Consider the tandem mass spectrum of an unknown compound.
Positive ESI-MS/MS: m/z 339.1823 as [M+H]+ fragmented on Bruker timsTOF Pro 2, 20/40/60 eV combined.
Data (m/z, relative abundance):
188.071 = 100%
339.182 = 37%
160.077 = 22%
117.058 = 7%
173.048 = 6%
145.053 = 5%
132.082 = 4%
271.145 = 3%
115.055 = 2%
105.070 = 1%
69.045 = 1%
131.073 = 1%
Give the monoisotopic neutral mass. 338.1743. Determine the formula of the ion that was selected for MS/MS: C19H23N4O2+. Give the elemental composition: C19H22N4O2. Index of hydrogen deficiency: 11. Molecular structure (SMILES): CC1(C)C(=O)Nc2ccc(C(=O)N3CCC(n4ccnc4)CC3)cc21.
